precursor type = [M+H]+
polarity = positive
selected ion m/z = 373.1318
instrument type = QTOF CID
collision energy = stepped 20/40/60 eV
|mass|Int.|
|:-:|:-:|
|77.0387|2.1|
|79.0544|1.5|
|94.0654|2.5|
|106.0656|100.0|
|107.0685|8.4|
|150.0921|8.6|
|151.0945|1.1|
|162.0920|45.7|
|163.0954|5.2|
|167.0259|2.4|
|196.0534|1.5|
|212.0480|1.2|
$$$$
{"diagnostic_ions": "77.0387 = phenyl", "formula": "C20H21ClN2O3", "rdbe": "11", "smiles": "CCNC(=O)c1ccc(CNC(=O)Cc2cc(Cl)cc3c2OCC3)cc1"}
